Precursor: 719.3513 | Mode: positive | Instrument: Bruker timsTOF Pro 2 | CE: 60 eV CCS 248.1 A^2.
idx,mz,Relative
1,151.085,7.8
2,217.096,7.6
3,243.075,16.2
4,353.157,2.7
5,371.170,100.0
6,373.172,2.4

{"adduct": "[2M+Na]+", "formula": "C17H24N4O4", "fragments": "243.075 C13H11N2O3+; 217.096 C12H13N2O2+; 151.085 C6H12N2NaO+", "smiles": "CC(=O)Nc1cccc(OCCNC(=O)NC2CCCCNC2=O)c1"}
